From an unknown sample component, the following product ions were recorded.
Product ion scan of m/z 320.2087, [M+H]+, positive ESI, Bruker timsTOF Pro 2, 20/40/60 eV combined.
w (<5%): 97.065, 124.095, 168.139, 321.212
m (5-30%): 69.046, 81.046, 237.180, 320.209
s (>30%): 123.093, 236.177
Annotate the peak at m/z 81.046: C4H5N2+
Suggest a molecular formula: C16H25N5O2
Which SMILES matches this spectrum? Cc1noc(C(NC(C)CCn2cccn2)C2CCOCC2)n1
